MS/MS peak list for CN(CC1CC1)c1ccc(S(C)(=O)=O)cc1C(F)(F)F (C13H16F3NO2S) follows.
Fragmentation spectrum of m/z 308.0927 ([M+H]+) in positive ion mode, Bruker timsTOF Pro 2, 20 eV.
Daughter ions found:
strong (>30%): 254.0463 [C9H11F3NO2S+]
medium (5-30%): 175.0607 256.0431
weak (<5%): 188.0681 [C9H9F3N+] 229.1070 [C12H14F3N+]
Ion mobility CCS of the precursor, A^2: 165.9
